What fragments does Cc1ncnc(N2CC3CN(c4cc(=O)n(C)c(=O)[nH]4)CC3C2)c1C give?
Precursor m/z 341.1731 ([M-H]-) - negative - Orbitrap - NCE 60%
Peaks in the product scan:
41.998 ... 36 CNO-; 54.035 ... 19; 64.007 ... 34 C3N2-; 79.030 ... 74 C4H3N2-; 122.073 ... 30 C6H8N3-; 125.036 ... 41 C5H5N2O2-; 160.088 ... 13 C9H10N3-; 162.104 ... 100 C9H12N3-; 178.063 ... 18 C8H8N3O2-; 180.078 ... 14 C8H10N3O2-; 206.094 ... 18 C10H12N3O2-; 341.174 ... 75 C17H21N6O2-
